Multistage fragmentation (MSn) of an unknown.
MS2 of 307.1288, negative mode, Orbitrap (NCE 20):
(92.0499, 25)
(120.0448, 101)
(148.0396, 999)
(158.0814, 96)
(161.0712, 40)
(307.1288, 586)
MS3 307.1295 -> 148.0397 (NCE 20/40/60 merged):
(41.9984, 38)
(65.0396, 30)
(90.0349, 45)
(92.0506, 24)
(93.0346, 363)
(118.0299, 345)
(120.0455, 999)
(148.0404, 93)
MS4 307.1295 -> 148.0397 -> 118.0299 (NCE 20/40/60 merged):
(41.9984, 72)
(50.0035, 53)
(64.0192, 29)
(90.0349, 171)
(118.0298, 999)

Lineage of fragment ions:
C15H19N2O5- -(C7H13NO3)-> C8H6NO2- -(CH2O)-> C7H4NO-
What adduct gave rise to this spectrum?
[M-H]-
Proposed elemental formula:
C15H20N2O5
Proposed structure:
COCCC(C)(O)CNC(=O)Cn1c(=O)oc2ccccc21
